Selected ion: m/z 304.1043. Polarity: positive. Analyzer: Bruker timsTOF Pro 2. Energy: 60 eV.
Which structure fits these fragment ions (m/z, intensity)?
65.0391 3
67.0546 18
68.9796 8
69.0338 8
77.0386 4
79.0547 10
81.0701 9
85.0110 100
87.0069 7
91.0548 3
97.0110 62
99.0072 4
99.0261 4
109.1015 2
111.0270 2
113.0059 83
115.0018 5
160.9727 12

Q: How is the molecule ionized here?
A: [M+H]+
Q: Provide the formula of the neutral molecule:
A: C13H21NO3S2
Q: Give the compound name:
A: N-{[1-(hydroxymethyl)cyclohexyl]methyl}-5-methylthiophene-2-sulfonamide
Q: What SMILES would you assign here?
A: Cc1ccc(S(=O)(=O)NCC2(CO)CCCCC2)s1
